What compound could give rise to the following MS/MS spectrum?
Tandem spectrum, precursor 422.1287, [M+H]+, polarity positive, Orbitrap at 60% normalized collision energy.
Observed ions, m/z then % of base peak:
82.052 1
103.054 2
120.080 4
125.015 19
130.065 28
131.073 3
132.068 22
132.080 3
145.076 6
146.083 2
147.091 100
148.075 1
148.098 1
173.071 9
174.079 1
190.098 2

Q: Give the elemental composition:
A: C20H24ClN3O3S
Q: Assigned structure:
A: c1cc2c(cc1NC(=O)NCc1ccc(Cl)cc1)CCCN2S(=O)(=O)CCC
